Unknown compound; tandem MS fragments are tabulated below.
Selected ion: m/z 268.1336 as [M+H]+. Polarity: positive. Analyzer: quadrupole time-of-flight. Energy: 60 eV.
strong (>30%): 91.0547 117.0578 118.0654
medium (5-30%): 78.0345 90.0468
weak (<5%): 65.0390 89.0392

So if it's [M+H]+, the molecule itself is 268.1336 - 1.0073 = 267.1263 Da.
Accurate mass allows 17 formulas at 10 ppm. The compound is C17H17NO2 (+1.5 ppm, 10 rings plus double bonds).
The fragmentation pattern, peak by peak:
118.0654 C8H8N+, loss of C9H10O2
117.0578 C8H7N+, loss of C9H11O2
91.0547 C7H7+, loss of C10H11NO2; benzyl/tropylium
90.0468 C7H6+, loss of C10H12NO2
78.0345 C5H4N+, loss of C12H14O2
Substructure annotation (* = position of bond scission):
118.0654 *C1CCc2cccnc21
117.0578 *C1CCc2cccnc21
91.0547 *Cc1ccc(*)cc1
90.0468 *Cc1ccc(*)cc1
The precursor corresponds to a C17H17NO2 species with structure CCc1ccc(C(=O)OC2CCc3cccnc32)cc1.
